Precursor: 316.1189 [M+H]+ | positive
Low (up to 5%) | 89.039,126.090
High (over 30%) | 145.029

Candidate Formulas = C12H20F3NO3S (+0.1 ppm), C17H17NO5 (+3.0 ppm), C16H18N3O2P (-6.5 ppm), C7H19Cl2N9O (+8.4 ppm), C12H15F2N5O3 (-8.5 ppm); 42 CHNOPSFCl formulas within 10 ppm
Formula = C17H17NO5
Smiles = O=C(c1coc2ccccc12)N1CC2COCCC2(C(=O)O)C1
Instrument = Bruker timsTOF Pro 2
Collision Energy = 40 eV
Ccs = 171.1
